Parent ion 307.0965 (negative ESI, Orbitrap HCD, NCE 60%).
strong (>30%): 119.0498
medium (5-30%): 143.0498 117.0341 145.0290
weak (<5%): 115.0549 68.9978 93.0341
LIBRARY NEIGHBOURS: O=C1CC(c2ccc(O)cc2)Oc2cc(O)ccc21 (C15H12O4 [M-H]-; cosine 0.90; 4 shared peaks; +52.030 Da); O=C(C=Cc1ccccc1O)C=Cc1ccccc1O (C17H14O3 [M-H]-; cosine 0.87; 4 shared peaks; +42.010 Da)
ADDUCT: [M-H]-
FORMULA: C19H16O4
PRECURSOR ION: C19H15O4-
FRAGMENTS: 143.0498 C10H7O-; 119.0498 C8H7O-; 117.0341 C8H5O-
CLASS: Linear diarylheptanoids
NP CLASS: Shikimates and Phenylpropanoids / Diarylheptanoids / Linear diarylheptanoids
SMILES: O=C(C=Cc1ccc(O)cc1)CC(=O)C=Cc1ccc(O)cc1
NAME: Bisdemethoxycurcumin
REPORTED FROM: Curcuma longa, Curcuma zedoaria and 8 more
